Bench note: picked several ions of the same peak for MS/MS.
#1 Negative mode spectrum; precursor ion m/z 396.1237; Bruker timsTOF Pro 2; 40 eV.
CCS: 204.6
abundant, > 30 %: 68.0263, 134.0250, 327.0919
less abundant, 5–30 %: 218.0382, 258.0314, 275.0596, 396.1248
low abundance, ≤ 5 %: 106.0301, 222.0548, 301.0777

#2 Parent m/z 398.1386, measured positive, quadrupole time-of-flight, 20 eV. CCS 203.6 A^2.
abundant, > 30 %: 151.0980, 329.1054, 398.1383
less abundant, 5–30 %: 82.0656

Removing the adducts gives 397.1310 from 396.1237 as [M-H]-; 397.1313 from 398.1386 as [M+H]+.
FORMULA: C20H20ClN5O2
FRAGMENTS: from the [M-H]- precursor, 327.0919 C18H16ClN2O2-; 275.0596 C14H12ClN2O2-; 218.0382 C12H9ClNO-; 134.0250 C7H4NO2-; 68.0263 C2H2N3-
SMILES: O=C(CN1CCC(n2cncn2)C1)Nc1ccc(Oc2ccccc2Cl)cc1
